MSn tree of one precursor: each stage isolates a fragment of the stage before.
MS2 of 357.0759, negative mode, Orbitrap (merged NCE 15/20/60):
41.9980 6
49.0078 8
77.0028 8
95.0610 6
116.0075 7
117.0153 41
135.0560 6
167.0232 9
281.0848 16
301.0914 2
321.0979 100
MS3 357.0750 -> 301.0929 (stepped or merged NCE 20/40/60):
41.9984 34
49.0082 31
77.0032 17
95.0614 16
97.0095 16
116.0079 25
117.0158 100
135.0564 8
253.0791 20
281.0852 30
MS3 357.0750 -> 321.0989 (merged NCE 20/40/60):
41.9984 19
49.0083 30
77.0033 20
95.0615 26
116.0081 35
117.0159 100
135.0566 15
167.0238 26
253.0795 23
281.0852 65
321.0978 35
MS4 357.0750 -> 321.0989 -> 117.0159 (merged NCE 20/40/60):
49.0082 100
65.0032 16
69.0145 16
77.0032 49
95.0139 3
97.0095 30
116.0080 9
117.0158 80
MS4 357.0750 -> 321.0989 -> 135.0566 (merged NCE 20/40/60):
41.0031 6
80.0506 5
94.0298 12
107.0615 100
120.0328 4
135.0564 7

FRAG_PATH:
C12H14ClF4N4O2- -(ClFH2)-> C12H12F3N4O2-
C12H14ClF4N4O2- -(ClH)-> C12H13F4N4O2- -(C5H6F4N2O)-> C7H7N2O-
By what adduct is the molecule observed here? [M+Cl]-
Q: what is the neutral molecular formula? C12H14F4N4O2
SMILES: Cc1cc(C)n(CC(=O)N2N=C(C(F)F)CC2(O)C(F)F)n1
